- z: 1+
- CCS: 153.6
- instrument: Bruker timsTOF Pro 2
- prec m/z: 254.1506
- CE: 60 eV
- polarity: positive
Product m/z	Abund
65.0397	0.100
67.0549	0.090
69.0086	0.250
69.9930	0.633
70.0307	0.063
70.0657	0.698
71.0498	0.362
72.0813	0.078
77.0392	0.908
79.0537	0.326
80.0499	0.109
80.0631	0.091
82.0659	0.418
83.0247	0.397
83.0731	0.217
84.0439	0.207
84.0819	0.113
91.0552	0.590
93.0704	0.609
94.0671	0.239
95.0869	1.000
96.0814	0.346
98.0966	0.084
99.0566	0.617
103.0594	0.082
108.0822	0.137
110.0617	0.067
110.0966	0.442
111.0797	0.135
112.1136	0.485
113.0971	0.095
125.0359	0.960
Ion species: [M+H]+. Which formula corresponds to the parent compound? C12H19N3O3. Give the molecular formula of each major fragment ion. 125.0359 C5H5N2O2+; 112.1136 C7H14N+; 99.0566 C4H7N2O+; 95.0869 C7H11+; 93.0704 C7H9+; 91.0552 C7H7+; 77.0392 C6H5+; 70.0657 C4H8N+. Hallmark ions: 70.0657 = pyrrolinium (proline/pyrrolidine immonium). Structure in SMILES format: Cc1cc(NC(=O)N2CCCC2CCCO)no1.
